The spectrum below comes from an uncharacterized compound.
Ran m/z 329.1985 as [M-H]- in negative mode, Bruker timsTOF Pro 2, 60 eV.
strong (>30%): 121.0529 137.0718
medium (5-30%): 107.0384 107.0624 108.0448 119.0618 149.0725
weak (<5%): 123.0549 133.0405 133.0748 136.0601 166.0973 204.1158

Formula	C18H26N4O2
Smiles	Cc1ccc(O)c(CN2CC(CO)C(c3cnn(C(C)C)c3)C2)n1
Name	2-{[(3S,4R)-3-(hydroxymethyl)-4-[1-(propan-2-yl)-1H-pyrazol-4-yl]pyrrolidin-1-yl]methyl}-6-methylpyridin-3-ol
